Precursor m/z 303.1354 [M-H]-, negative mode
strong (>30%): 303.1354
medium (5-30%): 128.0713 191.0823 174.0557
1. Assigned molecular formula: C16H20N2O4
2. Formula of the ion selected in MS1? C16H19N2O4-
3. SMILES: Cc1cccc(C(=O)NCC(=O)NCC2(C(=O)O)CCC2)c1
4. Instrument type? Orbitrap ID-X
5. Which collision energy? NCE 20
